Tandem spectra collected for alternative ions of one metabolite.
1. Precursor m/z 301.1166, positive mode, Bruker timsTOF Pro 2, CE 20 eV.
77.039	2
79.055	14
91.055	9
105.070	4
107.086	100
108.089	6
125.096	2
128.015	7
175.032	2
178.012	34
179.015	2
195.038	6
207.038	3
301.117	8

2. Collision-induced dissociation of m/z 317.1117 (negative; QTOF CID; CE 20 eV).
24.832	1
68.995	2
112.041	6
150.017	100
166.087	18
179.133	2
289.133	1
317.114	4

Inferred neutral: 318.1199 from 301.1166 as [M+H-H2O]+; 318.1190 from 317.1117 as [M-H]-
What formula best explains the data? C14H17F3N2O3
Peak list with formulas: from the [M+H-H2O]+ precursor, 195.038 C6H6F3N2O2+; 178.012 C6H3F3NO2+; 107.086 C8H11+; 91.055 C7H7+; 79.055 C6H7+
Molecular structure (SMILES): C1(CNC(=O)c2c(C)noc2C(F)(F)F)(C2(O)CCC2)CC1
